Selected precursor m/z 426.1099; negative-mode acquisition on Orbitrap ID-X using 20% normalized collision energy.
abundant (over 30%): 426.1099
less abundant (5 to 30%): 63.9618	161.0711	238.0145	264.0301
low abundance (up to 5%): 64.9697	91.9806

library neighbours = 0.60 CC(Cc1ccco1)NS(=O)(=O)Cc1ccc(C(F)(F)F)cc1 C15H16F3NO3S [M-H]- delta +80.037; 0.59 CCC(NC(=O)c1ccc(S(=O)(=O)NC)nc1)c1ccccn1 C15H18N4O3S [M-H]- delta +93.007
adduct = [M-H]-
candidate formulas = C19H20F3N3O3S (-1.3 ppm), C12H23ClF4N5O3P (+2.0 ppm), C18H26N3O3PS2 (+4.3 ppm); 113 CHNOPSFCl formulas within 5 ppm
formula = C19H20F3N3O3S
fragments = 63.9618 O2S-
groups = sulfonamide, benzene ring, furan, pyrazole, trifluoromethyl
smiles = Cc1nn(CCNS(=O)(=O)Cc2ccc(C(F)(F)F)cc2)c(C)c1-c1ccco1
